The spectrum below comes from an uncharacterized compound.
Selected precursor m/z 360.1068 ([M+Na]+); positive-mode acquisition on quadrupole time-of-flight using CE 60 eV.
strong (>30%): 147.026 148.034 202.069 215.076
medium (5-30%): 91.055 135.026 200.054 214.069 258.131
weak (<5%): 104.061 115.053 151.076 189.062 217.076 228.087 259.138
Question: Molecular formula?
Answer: C17H23NO2S2
Question: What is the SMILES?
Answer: CC(C)Cc1ccc(-c2csc(C(C)(C)S(C)(=O)=O)n2)cc1
